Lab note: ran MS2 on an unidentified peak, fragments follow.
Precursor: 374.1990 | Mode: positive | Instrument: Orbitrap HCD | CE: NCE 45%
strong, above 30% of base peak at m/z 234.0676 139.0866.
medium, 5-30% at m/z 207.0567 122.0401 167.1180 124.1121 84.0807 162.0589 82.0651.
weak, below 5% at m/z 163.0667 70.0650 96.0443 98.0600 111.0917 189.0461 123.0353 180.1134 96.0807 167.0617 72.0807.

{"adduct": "[M+H]+", "neutral_mass": "373.1914", "precursor_ion": "C19H25FN5O2+", "fragments": "234.0676 C11H9FN3O2+; 167.1180 C9H15N2O+; 162.0589 C9H7FN2+; 139.0866 C7H11N2O+; 124.1121 C8H14N+; 122.0401 C7H5FN+; 84.0807 C5H10N+; 82.0651 C5H8N+", "diagnostic_ions": "70.0650 = pyrrolinium (proline/pyrrolidine immonium)", "formula": "C19H24FN5O2", "rdbe": "10", "groups": "amide, tertiary amine, aniline nitrogen, benzene ring, pyrrolidine, aryl fluoride", "smiles": "NC(=O)C1CC(C(=O)N2CCC(N3CCCC3)C2)=NN1c1ccc(F)cc1"}
